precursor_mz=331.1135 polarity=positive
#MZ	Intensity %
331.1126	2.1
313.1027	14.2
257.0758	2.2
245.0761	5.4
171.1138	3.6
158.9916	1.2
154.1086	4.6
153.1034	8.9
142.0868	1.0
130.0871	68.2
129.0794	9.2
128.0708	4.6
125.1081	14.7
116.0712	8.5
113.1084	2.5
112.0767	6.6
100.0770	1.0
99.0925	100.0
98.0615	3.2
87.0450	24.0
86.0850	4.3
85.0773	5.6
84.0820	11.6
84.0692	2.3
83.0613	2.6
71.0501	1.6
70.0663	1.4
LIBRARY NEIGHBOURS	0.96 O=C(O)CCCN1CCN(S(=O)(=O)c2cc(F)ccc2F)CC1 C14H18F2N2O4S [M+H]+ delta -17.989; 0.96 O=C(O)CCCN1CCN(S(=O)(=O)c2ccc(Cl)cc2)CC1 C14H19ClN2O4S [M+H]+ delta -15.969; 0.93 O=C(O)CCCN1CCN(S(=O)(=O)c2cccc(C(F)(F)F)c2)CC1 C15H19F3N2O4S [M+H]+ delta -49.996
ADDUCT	[M+H]+
CANDIDATE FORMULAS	C15H15FN6S (-0.2 ppm), C14H19FN2O4S (+3.8 ppm), C10H24ClN4O2PS (+4.9 ppm), C14H20ClFN4S (-5.8 ppm); 75 CHNOPSFCl formulas within 10 ppm
FORMULA	C14H19FN2O4S
FRAGMENTS	313.1027 C14H18FN2O3S+, 130.0871 C6H12NO2+, 129.0794 C6H11NO2+, 125.1081 C7H13N2+, 116.0712 C5H10NO2+, 99.0925 C5H11N2+, 87.0450 C4H7O2+, 84.0820 C5H10N+
RDBE	6
SMILES	O=C(O)CCCN1CCN(S(=O)(=O)c2ccccc2F)CC1
INSTRUMENT	Bruker timsTOF Pro 2
COLLISION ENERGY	40 eV
CCS	173.0
